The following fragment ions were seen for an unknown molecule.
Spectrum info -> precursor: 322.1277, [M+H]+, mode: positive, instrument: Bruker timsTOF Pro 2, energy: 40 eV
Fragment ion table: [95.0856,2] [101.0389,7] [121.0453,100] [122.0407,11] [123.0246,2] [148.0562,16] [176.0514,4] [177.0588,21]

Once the [M+H]+ adduct is accounted for, M = 322.1277 - 1.0073 = 321.1204 Da.
Considering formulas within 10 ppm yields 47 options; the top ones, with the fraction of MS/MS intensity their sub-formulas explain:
C15H14F3N5 +0.9 ppm, 97%
C17H20FNO2S +1.7 ppm, 100%
C12H15F4N5O -2.6 ppm, 97%
C10H17F2N7OS +6.5 ppm, 97%
C17H17F2NO3 +8.6 ppm, 100%
The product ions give C17H20FNO2S and C17H17F2NO3 the same support; formula: C17H20FNO2S (+1.7 ppm, RDBE 8).
The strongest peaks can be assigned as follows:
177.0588 C10H8FNO+, loss of C7H13OS
176.0514 C10H7FNO+, loss of C7H14OS
148.0562 C9H7FN+, loss of C8H14O2S
Confirmed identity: 4-(cyclohexylmethanesulfinylmethyl)-2-(4-fluorophenyl)-1,3-oxazole, C17H20FNO2S, C1CCCC(CS(=O)Cc2coc(-c3ccc(F)cc3)n2)C1
No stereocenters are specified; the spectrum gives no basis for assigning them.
